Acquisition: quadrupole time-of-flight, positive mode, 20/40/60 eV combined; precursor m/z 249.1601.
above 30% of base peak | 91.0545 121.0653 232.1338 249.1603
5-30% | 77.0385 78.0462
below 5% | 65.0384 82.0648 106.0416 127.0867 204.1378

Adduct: [M+H]+
Formula: C14H20N2O2
Groups: amide, methoxy, tertiary amine, benzene ring, piperidine
Smiles: COc1cccc(CN2CCC(C(N)=O)CC2)c1
Name: 1-[(3-methoxyphenyl)methyl]piperidine-4-carboxamide
